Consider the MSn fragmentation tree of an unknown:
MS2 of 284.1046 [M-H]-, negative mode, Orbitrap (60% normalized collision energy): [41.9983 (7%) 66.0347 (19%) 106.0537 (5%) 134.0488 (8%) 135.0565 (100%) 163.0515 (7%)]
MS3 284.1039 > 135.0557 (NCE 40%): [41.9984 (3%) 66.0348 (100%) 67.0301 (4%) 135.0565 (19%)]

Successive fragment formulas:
C15H14N3O3- -(C8H7NO2)-> C7H7N2O-
FORMULA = C15H15N3O3
SMILES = O=C(NOCc1ccccc1)c1cnc(C2CC2)[nH]c1=O
